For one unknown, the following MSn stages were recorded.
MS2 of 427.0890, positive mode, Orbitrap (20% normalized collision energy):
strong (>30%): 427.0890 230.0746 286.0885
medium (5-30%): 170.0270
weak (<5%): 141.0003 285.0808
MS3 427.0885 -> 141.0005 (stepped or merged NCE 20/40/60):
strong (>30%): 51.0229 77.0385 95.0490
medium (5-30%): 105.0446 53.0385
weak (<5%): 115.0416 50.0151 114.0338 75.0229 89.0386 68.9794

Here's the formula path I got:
C20H19N4O3S2+ -(C14H14N4OS)-> C6H5O2S+
Adduct: [M+H]+
Formula: C20H18N4O3S2
Smiles: CCc1nc(-c2cccc(-c3noc(CNS(=O)(=O)c4ccccc4)n3)c2)cs1
Name: N-({3-[3-(2-ETHYL-1,3-THIAZOL-4-YL)PHENYL]-1,2,4-OXADIAZOL-5-YL}METHYL)BENZENESULFONAMIDE
